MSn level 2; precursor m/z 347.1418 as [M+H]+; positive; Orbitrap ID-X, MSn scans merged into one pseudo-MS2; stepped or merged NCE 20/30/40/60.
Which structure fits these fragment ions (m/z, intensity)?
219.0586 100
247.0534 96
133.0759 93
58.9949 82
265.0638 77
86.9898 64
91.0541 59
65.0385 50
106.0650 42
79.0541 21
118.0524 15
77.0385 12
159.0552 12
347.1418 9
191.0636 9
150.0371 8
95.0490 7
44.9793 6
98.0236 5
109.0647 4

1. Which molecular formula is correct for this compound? C18H22N2O3S
2. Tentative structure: C1CCC(N2C(=O)C(CC(=O)O)SC2=Nc2ccc(C)cc2)CC1
